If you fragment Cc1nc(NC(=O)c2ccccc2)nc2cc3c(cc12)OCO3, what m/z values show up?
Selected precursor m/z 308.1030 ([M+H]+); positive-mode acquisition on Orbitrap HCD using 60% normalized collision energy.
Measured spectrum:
205.061[33];
187.050[21] = C10H7N2O2+;
160.039[2];
105.033[100] = C7H5O+;
95.049[21];
77.038[15] = C6H5+;
53.038[2]
